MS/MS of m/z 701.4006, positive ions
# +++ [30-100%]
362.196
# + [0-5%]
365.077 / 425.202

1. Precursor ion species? [2M+Na]+
2. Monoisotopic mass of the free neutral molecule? 339.2059
3. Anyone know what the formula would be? C19H25N5O
4. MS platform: Bruker timsTOF Pro 2
5. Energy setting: 20 eV
6. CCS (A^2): 268.3
